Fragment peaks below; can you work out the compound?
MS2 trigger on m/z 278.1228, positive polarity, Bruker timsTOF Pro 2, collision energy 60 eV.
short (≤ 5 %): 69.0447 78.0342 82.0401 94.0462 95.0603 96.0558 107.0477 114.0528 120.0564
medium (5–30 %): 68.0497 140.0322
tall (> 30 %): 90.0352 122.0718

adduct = [M+H]+
neutral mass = 277.1150
precursor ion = C10H15F3N5O+
fragments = 140.0322 C4H5F3NO+; 122.0718 C6H8N3+; 95.0603 C5H7N2+; 78.0342 C5H4N+; 68.0497 C4H6N+
formula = C10H14F3N5O
rdbe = 5
groups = urea, trifluoromethyl
smiles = CN(CC(F)(F)F)C(=O)NC1CCCn2ncnc21
